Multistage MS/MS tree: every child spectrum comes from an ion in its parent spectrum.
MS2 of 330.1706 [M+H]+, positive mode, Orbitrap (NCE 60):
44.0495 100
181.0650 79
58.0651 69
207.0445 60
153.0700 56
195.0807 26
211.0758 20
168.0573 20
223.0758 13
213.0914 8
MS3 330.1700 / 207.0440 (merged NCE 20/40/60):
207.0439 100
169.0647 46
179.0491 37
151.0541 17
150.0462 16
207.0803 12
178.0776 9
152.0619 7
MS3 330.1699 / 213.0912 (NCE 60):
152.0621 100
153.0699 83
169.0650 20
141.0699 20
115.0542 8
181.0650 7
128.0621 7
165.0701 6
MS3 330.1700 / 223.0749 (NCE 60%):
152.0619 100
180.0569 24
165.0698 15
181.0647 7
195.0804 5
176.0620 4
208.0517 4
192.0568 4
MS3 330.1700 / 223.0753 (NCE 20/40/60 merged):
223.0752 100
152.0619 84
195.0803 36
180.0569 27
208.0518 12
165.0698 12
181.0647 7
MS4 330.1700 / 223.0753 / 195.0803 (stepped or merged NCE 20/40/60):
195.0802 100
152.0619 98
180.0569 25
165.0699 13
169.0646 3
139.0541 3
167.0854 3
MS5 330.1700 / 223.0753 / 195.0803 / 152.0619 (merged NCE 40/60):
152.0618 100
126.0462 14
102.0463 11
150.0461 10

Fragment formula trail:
C19H24NO4+, minus C5H17NO2 gives C14H7O2+
C19H24NO4+, minus C5H11NO2 gives C14H13O2+
C19H24NO4+, minus C4H13NO2 gives C15H11O2+, minus CO gives C14H11O+, minus C2H3O gives C12H8+
Molecular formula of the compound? C19H23NO4. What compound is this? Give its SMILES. COC1=CC2C3Cc4ccc(OC)c(O)c4C2(CCN3C)CC1=O. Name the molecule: Sinomenine.
